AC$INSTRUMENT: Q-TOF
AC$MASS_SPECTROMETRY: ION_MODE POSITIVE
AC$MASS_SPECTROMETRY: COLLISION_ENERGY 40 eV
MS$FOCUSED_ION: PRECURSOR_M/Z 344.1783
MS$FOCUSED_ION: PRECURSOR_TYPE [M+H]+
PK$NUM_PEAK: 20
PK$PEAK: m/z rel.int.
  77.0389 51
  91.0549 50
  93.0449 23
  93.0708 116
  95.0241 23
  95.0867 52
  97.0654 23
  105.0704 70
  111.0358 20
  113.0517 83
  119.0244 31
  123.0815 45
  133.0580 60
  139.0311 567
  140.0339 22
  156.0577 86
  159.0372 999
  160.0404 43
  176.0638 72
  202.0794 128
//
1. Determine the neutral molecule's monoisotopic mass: 343.1707
2. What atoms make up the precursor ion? C16H24F2N3O3+
3. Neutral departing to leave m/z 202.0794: C8H14O2
4. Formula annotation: C16H23F2N3O3
5. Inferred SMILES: CCOC1CC(NC(=O)c2ccnn2CC(F)F)C12CCOCC2
